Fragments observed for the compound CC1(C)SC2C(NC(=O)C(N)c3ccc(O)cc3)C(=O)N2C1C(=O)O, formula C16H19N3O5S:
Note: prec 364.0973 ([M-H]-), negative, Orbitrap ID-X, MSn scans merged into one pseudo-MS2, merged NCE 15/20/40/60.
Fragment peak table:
major, over 30%: [93.0343 [C6H5O-]; 123.0449; 206.0273 [C10H8NO2S-]; 223.0538 [C10H11N2O2S-]]
moderate, 5 to 30%: [41.9982 [CNO-]; 72.9989 [C2H3NS-]; 74.0067 [C2H4NS-]; 83.0248 [C3H3N2O-]; 129.0123 [C4H5N2OS-]; 132.0213; 133.0292 [C8H5O2-]; 172.0400]
